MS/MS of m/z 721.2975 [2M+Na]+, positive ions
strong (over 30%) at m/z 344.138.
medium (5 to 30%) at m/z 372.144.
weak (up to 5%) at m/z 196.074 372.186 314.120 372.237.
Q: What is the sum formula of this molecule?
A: C19H19N5O2
Q: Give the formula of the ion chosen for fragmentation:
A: C38H38N10NaO4+
Q: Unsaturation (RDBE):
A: 13
Q: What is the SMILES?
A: C1(NC(=O)Cn2nnc(-c3ccccc3)n2)CC1c1ccccc1OC
Q: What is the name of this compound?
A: N-[2-(2-methoxyphenyl)cyclopropyl]-2-(5-phenyl-2H-1,2,3,4-tetrazol-2-yl)acetamide
Q: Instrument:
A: Bruker timsTOF Pro 2
Q: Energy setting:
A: 40 eV
Q: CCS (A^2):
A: 264.6
